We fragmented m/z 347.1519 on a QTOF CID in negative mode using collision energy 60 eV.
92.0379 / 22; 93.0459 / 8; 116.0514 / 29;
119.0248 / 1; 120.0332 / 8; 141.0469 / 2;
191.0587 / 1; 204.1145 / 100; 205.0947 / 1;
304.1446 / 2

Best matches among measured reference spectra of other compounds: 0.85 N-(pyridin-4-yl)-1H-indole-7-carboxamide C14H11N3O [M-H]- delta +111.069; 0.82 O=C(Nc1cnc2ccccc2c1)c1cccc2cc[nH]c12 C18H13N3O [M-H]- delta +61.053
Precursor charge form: [M-H]-
Molecular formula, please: C20H20N4O2
Which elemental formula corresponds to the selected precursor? C20H19N4O2-
Note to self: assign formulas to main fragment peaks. 204.1145 C11H14N3O-; 120.0332 C6H4N2O-; 116.0514 C8H6N-; 93.0459 C5H5N2-; 92.0379 C5H4N2-
Give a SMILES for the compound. O=C(Nc1ccc(C(=O)N2CCCCC2)nc1)c1cccc2cc[nH]c12
Can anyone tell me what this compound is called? N-[6-(piperidine-1-carbonyl)pyridin-3-yl]-1H-indole-7-carboxamide
